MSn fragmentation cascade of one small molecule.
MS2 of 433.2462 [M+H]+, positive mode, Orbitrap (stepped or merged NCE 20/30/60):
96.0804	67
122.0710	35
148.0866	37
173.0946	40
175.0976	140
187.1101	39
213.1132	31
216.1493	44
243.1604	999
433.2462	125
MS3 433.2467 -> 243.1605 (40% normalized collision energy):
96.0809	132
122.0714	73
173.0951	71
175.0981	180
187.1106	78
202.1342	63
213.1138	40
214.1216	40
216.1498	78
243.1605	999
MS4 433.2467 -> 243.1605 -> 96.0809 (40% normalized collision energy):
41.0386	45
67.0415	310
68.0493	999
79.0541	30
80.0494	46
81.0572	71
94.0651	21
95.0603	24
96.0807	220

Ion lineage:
C23H29N8O+ -(C9H10N4O)-> C14H19N4+ -(C8H9N3)-> C6H10N+
{"formula": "C23H28N8O", "smiles": "c12cc(C)nn1c(N1CCC(COc3cc(-n4nc(C)cc4C)ncn3)CC1)cc(C)n2"}
